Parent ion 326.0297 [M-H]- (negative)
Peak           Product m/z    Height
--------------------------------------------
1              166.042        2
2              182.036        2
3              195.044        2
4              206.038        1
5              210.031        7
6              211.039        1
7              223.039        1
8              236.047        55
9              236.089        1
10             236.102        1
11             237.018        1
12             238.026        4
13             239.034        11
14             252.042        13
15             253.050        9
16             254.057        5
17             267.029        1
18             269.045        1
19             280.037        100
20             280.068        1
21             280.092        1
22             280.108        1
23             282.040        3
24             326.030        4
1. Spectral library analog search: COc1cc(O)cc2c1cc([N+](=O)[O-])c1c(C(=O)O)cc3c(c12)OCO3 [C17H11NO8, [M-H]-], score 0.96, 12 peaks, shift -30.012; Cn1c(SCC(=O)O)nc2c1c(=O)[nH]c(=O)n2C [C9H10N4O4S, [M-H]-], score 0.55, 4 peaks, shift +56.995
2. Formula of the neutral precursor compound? C16H9NO7
3. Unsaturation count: 13
4. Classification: Benzenoids > Phenanthrenes and derivatives
5. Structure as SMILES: O=[N+]([O-])c1cc2ccc(O)cc2c2c3c(cc(C(=O)O)c12)OCO3
6. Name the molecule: Aristolochic acid C
7. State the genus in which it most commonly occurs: Aristolochia
8. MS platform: Orbitrap ID-X
9. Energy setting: 20% (normalized)
